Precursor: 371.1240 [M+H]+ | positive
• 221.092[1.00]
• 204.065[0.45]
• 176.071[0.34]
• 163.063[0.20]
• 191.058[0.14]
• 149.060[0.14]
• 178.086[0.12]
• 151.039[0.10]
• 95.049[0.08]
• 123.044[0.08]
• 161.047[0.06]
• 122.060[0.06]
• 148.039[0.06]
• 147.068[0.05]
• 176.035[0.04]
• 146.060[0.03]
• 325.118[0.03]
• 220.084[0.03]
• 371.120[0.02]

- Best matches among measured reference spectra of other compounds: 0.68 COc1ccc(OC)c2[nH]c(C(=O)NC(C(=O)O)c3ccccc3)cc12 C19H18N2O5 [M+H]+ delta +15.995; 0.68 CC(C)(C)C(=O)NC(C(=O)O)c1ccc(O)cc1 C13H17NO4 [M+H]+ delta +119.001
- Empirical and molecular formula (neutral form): C19H18N2O6
- Known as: (2R)-(((4,7-dimethoxy-1H-indol-2-yl)carbonyl)amino)(4-hydroxyphenyl)ethanoic acid
- Inferred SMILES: c1(C(=O)NC(C(=O)O)c2ccc(O)cc2)cc2c(OC)ccc(OC)c2[nH]1
- Which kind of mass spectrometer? Orbitrap ID-X
- Collision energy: NCE 15/20/60 merged
